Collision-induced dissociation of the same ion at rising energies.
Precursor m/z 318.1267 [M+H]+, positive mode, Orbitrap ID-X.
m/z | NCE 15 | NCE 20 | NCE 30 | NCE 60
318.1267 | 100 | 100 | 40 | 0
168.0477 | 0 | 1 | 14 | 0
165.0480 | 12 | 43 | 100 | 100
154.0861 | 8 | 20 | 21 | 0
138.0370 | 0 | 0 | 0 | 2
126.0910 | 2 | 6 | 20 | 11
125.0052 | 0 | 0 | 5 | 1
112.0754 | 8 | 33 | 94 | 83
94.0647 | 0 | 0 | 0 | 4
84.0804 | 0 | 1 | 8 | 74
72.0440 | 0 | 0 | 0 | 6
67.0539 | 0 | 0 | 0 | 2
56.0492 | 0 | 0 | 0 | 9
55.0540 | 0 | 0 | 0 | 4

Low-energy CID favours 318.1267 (C16H20N3O2S+), whereas high-energy CID favours 165.0480 (C8H9N2S+).
{"fragments": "165.0480 C8H9N2S+, 154.0861 C8H12NO2+, 126.0910 C7H12NO+, 112.0754 C6H10NO+, 84.0804 C5H10N+", "formula": "C16H19N3O2S", "smiles": "s1c(NC(=O)C2CCN(C(C)=O)CC2)nc2c(C)cccc12"}
